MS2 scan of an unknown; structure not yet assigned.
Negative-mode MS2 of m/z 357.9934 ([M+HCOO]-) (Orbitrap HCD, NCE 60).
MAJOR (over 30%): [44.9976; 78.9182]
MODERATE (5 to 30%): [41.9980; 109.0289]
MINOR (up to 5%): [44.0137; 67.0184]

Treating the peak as [M+HCOO]- leaves a neutral of 357.9934 - 44.9982 = 312.9952 Da.
Allowing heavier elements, C12H12BrNO4 fits at +0.7 ppm (RDBE 7).
Consistent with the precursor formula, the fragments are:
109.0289 C6H5O2-, loss of C7H8BrNO4
78.9182 Br-, loss of C13H13NO6; bromide
44.0137 CH2NO-, loss of C12H11BrO5
41.9980 CNO-, loss of C12H13BrO5; cyanate
Candidate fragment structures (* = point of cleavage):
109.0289 *CC(O)c1ccco1
Structure: O=C(NCCC(O)c1ccco1)c1ccc(Br)o1 (C12H12BrNO4).
